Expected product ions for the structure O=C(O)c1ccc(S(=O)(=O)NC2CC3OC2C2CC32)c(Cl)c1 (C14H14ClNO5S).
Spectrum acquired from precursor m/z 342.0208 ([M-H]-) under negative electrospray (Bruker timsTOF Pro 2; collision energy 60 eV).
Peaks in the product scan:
{(111.001 100.0)[C6H4Cl-] (174.963 38.1)[C6H4ClO2S-] (189.974 10.7)[C6H5ClNO2S-] (126.012 8.8) (126.996 7.4)[C6H4ClO-]}
